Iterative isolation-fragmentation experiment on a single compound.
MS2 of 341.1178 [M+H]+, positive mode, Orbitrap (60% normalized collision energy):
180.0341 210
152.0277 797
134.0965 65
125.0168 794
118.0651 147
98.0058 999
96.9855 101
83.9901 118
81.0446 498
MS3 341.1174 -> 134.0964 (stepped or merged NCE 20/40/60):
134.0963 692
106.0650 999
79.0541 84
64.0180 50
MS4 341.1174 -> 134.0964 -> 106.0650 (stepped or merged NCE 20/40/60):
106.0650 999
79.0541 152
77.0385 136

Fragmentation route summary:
C16H17N6OS+ -(C7H5N5OS)-> C9H12N+ -(C2H4)-> C7H8N+
Chemical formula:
C16H16N6OS
Assigned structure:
c1nc(SCC(=O)N2CCCc3ccccc32)c2nnn(C)c2n1
